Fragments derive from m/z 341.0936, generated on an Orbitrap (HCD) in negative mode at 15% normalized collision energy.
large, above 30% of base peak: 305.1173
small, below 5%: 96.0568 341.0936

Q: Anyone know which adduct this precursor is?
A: [M]-
Q: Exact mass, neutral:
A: 341.0931
Q: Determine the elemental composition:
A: C18H16ClN3O2
